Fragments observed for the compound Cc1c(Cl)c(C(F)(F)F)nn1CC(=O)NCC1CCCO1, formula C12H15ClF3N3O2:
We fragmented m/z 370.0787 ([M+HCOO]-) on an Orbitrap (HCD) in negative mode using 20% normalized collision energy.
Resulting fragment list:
++ (5 to 30%)	197.0090 [C6H5ClF3N2-]
+++ (over 30%)	44.9977 324.0722 [C12H14ClF3N3O2-]
